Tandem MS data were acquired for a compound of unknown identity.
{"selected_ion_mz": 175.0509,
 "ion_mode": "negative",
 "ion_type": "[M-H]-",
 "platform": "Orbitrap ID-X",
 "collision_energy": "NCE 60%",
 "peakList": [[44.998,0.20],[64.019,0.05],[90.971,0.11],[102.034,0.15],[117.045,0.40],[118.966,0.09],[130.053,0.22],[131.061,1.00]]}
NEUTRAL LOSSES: CO2 (carbon dioxide) to 131.061
FORMULA: C9H8N2O2
GROUPS: carboxylic acid; benzene ring; pyrazole
SMILES: O=C(O)Cc1[nH]nc2ccccc12
NAME: 2-(1H-indazol-3-yl)acetic acid
